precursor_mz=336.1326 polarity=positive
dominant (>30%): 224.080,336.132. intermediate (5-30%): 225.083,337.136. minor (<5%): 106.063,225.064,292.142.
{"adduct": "[M+Na]+", "candidate_formulas": "C17H19N3O3 (+2.4 ppm), C11H21F2N3O5 (-4.9 ppm), C12H17F2N7O (-9.2 ppm), C10H24N3O6P (+9.9 ppm); 35 CHNOPSFCl formulas within 10 ppm", "formula": "C17H19N3O3", "groups": "carboxylic acid, amide, benzene ring, pyrazole", "smiles": "Cc1ccccc1-n1cc(C(=O)NC(C)(C(=O)O)C2CC2)cn1", "instrument": "Bruker timsTOF Pro 2", "collision_energy": "20 eV", "ccs": "191.4"}
